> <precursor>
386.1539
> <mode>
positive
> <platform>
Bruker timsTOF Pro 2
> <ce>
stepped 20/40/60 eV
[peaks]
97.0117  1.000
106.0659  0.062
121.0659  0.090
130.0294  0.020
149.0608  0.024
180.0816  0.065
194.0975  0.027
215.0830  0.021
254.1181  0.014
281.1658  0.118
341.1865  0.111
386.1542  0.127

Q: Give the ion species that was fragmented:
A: [M+H]+
Q: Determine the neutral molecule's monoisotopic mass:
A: 385.1460
Q: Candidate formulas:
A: C11H23F4N3O7 (-1.5 ppm), C20H23N3O3S (+1.6 ppm), C17H33Cl2NS2 (+9.0 ppm), C15H21ClFN7O2 (+9.6 ppm); 103 CHNOPSFCl formulas within 10 ppm
Q: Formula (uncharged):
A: C20H23N3O3S
Q: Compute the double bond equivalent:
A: 11
Q: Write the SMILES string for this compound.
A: CCCn1nc(C(=O)N(CCOC)Cc2cccs2)c2ccccc2c1=O
